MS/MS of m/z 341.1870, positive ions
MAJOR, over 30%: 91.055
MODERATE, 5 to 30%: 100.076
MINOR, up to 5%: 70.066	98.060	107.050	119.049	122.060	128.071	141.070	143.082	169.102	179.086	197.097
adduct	[M+H]+
formula	C20H24N2O3
fragments	197.097 C14H13O+, 100.076 C5H10NO+, 91.055 C7H7+
rdbe	10
smiles	CN1CCOC(C(=O)NCc2ccccc2OCc2ccccc2)C1
instrument	Bruker timsTOF Pro 2
collision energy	40 eV
ccs	177.7
